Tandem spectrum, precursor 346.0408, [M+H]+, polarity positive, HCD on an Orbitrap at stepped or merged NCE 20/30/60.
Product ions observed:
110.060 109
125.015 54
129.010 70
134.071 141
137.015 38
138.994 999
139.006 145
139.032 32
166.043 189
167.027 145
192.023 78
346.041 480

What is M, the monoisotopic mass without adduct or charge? 345.0339. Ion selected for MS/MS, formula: C16H13ClN3O2S+. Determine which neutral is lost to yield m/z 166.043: C9H5ClO2. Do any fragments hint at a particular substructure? 125.015 = chlorobenzyl. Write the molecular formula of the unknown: C16H12ClN3O2S. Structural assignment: Cc1ccn2c(=O)nc(SCC(=O)c3ccc(Cl)cc3)nc2c1.
